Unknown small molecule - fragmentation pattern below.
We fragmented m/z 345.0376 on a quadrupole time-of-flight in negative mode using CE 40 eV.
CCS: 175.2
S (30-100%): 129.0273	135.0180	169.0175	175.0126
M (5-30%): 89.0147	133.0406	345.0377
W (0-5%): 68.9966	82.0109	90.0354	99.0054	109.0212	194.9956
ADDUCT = [M-H]-
FORMULA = C13H10ClF3N4O2
SMILES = NC(=O)c1ccc(NC(=O)Cn2ccc(C(F)(F)F)n2)cc1Cl
